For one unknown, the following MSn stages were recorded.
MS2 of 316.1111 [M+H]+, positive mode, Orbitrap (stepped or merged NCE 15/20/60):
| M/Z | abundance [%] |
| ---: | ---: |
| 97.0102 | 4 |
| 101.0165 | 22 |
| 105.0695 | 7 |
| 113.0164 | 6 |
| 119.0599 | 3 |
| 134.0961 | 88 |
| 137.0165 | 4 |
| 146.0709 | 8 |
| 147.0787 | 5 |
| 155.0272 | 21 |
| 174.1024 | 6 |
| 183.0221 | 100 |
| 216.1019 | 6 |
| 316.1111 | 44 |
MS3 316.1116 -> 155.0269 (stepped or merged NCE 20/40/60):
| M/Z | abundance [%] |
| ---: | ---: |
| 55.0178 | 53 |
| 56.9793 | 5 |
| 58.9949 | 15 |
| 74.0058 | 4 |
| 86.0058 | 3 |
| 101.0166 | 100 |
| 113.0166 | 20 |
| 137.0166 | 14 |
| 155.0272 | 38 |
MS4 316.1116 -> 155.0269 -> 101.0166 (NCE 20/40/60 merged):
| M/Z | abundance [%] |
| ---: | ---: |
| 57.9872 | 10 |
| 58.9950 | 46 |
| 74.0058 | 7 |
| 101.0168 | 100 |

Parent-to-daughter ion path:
C16H18N3O2S+ -(C10H11NO)-> C6H7N2OS+ -(C3H2O)-> C3H5N2S+
formula: C16H17N3O2S
smiles: Cc1ccc(N2CC(C(=O)Nc3nccs3)CC2=O)c(C)c1
